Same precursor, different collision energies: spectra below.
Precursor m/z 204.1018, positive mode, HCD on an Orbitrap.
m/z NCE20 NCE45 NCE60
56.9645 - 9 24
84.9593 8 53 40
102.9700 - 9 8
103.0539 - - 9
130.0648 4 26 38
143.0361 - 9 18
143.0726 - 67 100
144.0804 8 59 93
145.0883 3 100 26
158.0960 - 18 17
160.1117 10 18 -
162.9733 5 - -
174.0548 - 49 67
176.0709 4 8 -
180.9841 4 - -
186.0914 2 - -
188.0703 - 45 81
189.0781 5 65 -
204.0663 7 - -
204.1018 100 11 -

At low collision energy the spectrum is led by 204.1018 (C12H14NO2+); at high energy, 143.0726 (C10H9N+) takes over.
Q: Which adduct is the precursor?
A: [M+H]+
Q: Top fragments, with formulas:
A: 189.0781 C11H11NO2+, 188.0703 C11H10NO2+, 174.0548 C10H8NO2+, 160.1117 C11H14N+, 158.0960 C11H12N+, 145.0883 C10H11N+, 144.0804 C10H10N+, 143.0726 C10H9N+
Q: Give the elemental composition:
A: C12H13NO2
Q: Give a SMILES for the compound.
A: CCc1cccc2c(CC(=O)O)c[nH]c12
